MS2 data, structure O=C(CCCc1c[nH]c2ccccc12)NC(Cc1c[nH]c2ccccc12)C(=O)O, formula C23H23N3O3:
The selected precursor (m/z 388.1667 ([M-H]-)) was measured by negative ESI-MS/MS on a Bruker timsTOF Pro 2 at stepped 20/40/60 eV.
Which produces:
74.0239 Th / 13 "C2H4NO2-"; 116.0501 Th / 26 "C8H6N-"; 142.0662 Th / 11 "C10H8N-"; 159.0933 Th / 2 "C10H11N2-"; 168.0814 Th / 3 "C12H10N-"; 184.0764 Th / 4 "C12H10NO-"; 201.1036 Th / 12 "C12H13N2O-"; 203.0825 Th / 42 "C11H11N2O2-"; 215.1187 Th / 15 "C13H15N2O-"; 259.1084 Th / 25 "C14H15N2O3-"; 344.1762 Th / 7 "C22H22N3O-"; 388.1663 Th / 100 "C23H22N3O3-"
CCS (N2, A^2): 196.7
